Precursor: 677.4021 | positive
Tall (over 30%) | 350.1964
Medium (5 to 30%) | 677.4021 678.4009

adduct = [2M+Na]+
neutral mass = 327.2059
formula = C18H25N5O
instrument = Bruker timsTOF Pro 2
collision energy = 20 eV
ccs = 288.2
